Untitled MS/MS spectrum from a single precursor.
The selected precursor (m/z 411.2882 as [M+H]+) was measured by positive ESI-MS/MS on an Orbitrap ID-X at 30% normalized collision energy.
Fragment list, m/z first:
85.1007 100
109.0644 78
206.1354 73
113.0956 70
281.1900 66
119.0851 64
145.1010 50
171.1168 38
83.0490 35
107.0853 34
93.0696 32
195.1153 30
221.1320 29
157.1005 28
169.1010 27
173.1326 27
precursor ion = C27H39O3+
formula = C27H38O3
class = Lipids and lipid-like molecules > Steroids and steroid derivatives > Steroid esters
groups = ester, ketone, alkyne, steroid-type tetracycle
smiles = C#CC1(OC(=O)CCCCCC)CCC2C3CCC4=CC(=O)CCC4C3CCC21C
name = norethisteroneenanthate
